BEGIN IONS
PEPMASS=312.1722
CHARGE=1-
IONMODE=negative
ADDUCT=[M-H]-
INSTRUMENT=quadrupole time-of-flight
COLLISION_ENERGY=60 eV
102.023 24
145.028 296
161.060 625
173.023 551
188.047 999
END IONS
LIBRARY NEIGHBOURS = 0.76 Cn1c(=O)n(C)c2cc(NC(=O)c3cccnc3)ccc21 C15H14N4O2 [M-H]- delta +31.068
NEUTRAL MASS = 313.1790
CANDIDATE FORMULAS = C18H23N3O2 (+1.4 ppm), C13H23F4N3O (+5.6 ppm), C12H28ClN3O4 (+8.4 ppm); 25 CHNOPSFCl formulas within 10 ppm
FORMULA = C18H23N3O2
PRECURSOR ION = C18H22N3O2-
FRAGMENTS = 188.047 C9H6N3O2-
GROUPS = amide; benzene ring; imidazole
SMILES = Cn1c(=O)n(C)c2cc(NC(=O)CC3CC4CCC3C4)ccc21
